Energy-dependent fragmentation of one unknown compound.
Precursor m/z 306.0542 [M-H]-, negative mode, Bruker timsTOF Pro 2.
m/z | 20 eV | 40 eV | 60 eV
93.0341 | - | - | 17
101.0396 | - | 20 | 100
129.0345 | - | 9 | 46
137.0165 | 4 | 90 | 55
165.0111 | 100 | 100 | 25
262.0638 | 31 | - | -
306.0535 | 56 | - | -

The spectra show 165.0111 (C9H6ClO-) as the strongest signal at low energy, with 101.0396 (C8H5-) taking its place at high energy.
Assign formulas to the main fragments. 262.0638 C14H13ClNO2-; 165.0111 C9H6ClO-; 137.0165 C8H6Cl-; 129.0345 C9H5O-; 101.0396 C8H5-. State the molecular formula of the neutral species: C15H14ClNO4. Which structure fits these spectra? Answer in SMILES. Cc1c(C(=O)N2CCC(C(=O)O)C2)oc2ccc(Cl)cc12. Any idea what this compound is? 1-(5-chloro-3-methyl-1-benzofuran-2-carbonyl)pyrrolidine-3-carboxylic acid.
